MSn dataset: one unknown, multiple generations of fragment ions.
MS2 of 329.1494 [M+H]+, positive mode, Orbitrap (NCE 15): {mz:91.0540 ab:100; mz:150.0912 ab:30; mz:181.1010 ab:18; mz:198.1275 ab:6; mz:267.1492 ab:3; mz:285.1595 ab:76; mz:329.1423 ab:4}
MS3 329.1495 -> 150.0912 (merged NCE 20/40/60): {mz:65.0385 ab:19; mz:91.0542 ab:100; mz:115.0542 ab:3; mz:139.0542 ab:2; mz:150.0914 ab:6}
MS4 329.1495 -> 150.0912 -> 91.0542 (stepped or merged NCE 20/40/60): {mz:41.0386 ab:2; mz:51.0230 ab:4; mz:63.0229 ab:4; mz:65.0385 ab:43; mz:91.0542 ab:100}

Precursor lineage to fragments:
C18H21N2O4+ -(C9H9NO3)-> C9H12NO+ -(C2H5NO)-> C7H7+
Question: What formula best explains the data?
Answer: C18H20N2O4
Question: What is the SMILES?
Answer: O=C(NC(CO)C(=O)NCc1ccccc1)OCc1ccccc1
